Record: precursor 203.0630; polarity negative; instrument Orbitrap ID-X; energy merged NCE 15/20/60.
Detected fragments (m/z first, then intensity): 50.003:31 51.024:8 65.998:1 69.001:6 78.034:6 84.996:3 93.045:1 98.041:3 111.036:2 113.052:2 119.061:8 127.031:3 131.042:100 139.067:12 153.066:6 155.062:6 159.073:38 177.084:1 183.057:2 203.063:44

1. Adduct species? [M-H]-
2. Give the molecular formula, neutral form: C8H10F2N2O2
3. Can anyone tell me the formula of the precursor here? C8H9F2N2O2-
4. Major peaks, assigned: 159.073 C7H9F2N2-; 155.062 C7H8FN2O-; 139.067 C7H8FN2-; 131.042 C5H5F2N2-; 119.061 C7H7N2-
5. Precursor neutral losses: CO2 (carbon dioxide) to 159.073
6. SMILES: CCn1nc(C)c(C(=O)O)c1C(F)F
